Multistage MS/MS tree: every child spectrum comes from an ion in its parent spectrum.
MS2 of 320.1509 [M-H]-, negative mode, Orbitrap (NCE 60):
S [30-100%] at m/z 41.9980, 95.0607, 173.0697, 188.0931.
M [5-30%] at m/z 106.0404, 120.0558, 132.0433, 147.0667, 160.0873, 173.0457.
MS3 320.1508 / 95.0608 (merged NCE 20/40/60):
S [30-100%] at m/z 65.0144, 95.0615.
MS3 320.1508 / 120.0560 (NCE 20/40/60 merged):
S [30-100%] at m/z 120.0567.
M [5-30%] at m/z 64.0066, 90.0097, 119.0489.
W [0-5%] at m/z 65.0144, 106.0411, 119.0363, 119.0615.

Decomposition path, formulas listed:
C18H18N5O-, minus C13H11N3O gives C5H7N2-
FORMULA	C18H19N5O
SMILES	Cc1ccc(C)c(C(=O)Nc2cnc(-n3nc(C)cc3C)nc2)c1
